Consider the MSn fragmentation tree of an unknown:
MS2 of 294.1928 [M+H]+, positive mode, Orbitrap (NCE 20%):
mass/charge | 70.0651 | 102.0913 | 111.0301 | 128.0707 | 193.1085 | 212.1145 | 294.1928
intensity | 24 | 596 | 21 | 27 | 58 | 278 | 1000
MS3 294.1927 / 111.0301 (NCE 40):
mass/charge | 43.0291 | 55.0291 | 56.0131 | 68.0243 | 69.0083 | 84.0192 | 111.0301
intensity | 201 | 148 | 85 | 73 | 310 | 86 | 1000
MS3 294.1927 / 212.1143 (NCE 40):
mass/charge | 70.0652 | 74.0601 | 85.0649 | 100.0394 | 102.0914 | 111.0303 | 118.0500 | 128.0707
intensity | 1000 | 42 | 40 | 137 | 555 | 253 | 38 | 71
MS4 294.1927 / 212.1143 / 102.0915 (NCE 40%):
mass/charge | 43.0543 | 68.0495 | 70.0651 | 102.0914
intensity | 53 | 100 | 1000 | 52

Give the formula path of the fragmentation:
C14H24N5O2+, minus C11H21NO gives C3H3N4O+
C14H24N5O2+, minus C6H10 gives C8H14N5O2+, minus C3H2N4O gives C5H12NO+
1. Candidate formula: C14H23N5O2
2. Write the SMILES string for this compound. COC1CCN(C(=O)Nc2ncn(C3CCCCC3)n2)C1
